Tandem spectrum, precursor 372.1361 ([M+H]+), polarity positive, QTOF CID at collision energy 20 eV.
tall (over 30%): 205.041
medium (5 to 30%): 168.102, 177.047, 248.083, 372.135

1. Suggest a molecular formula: C19H18FN3O4
2. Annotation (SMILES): c1cc2c(=O)n(CC(=O)NCCOc3ccccc3OC)cnc2cc1F
